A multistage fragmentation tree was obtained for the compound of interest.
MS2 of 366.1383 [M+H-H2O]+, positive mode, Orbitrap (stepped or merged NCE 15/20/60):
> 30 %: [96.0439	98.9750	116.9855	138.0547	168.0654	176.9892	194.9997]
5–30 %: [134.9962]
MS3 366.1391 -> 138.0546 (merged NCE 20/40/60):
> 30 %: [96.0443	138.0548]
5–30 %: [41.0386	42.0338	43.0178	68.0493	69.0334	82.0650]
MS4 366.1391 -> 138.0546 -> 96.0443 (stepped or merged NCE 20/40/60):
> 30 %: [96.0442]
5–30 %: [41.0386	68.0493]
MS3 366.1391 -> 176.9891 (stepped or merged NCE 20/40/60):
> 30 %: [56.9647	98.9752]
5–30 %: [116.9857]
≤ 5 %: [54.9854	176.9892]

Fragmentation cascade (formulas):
C14H24NO10+ -(C7H16O8)-> C7H8NO2+ -(C2H2O)-> C5H6NO+
Question: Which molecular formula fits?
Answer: C14H25NO11
Question: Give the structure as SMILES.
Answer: CC(=O)NC1C(O)OC(CO)C(OC2OC(CO)C(O)C(O)C2O)C1O
Question: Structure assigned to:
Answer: N-acetyllactosamine
